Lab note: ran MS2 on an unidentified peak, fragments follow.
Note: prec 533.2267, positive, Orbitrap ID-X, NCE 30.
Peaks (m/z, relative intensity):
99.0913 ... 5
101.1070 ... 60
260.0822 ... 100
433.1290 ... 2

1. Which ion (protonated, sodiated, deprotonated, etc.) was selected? [M+H]+
2. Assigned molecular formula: C29H27F3N6O
3. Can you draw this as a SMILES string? FC(F)(F)c1cc(NC(=O)c2ccc(C)c(C#Cc3cnc4[nH]ncc4c3)c2)ccc1CN1CCN(C)CC1
